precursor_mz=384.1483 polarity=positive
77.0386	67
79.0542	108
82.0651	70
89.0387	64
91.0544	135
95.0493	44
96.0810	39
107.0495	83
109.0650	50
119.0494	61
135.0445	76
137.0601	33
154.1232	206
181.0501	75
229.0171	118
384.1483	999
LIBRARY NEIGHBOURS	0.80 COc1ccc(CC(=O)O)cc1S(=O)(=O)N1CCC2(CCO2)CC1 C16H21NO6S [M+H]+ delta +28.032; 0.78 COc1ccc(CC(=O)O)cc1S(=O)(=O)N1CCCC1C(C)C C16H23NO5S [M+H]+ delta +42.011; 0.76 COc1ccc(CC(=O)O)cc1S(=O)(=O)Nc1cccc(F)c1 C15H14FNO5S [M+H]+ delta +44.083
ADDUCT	[M+H]+
FORMULA	C18H25NO6S
FRAGMENTS	229.0171 C9H9O5S+; 154.1232 C9H16NO+; 91.0544 C7H7+
DIAGNOSTIC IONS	107.0495 = hydroxybenzyl, 91.0544 = benzyl/tropylium, 77.0386 = phenyl
SMILES	COc1ccc(CC(=O)O)cc1S(=O)(=O)N1CCC2(CCOCC2)CC1
INSTRUMENT	Bruker timsTOF Pro 2
COLLISION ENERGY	stepped 20/40/60 eV
CCS	189.7
